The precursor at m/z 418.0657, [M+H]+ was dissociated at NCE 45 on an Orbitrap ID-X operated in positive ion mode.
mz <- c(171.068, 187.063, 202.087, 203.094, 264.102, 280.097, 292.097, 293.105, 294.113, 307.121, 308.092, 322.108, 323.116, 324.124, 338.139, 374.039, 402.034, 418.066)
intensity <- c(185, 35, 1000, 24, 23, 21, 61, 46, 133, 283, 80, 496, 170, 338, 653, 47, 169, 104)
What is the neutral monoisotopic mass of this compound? 417.0576
Candidate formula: C20H20BrNO4
Write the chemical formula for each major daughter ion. 338.139 C20H20NO4+, 322.108 C19H16NO4+, 202.087 C12H12NO2+
Class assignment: Benzylisoquinolines
Moieties: methoxy; benzene ring; pyridine; aryl bromide
Write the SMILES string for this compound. COc1cc(Br)c(Cc2nccc3cc(OC)c(OC)cc23)cc1OC
